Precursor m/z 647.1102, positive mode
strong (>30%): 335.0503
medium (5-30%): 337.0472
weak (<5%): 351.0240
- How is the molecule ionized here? [2M+Na]+
- What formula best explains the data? C13H16N2O3S2
- MS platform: Bruker timsTOF Pro 2
- Collision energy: stepped 20/40/60 eV
- CCS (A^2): 242.3
